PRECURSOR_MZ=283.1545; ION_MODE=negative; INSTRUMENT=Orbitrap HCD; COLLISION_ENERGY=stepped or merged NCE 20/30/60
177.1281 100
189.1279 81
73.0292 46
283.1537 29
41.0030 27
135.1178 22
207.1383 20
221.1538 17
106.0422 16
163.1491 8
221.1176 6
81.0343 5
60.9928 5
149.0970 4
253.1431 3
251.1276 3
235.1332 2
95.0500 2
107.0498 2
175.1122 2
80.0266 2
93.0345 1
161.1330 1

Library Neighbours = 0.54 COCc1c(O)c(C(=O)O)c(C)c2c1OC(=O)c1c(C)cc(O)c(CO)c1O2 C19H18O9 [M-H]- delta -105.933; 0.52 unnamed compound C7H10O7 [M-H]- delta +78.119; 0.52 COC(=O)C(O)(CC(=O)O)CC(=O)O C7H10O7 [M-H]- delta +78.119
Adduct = [M-H]-
Formula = C15H24O5
Fragments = 189.1279 C13H17O-, 177.1281 C12H17O-, 135.1178 C10H15-, 73.0292 C3H5O2-, 41.0030 C2HO-
Class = Fatty acids and conjugates
Groups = carboxylic acid; ester; alcohol; methoxy
Smiles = CCCC=CC=CC(CCC(=O)OC)C(CO)C(=O)O
Name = (4E,6E)-2-(hydroxymethyl)-3-(3-methoxy-3-oxopropyl)deca-4,6-dienoic acid
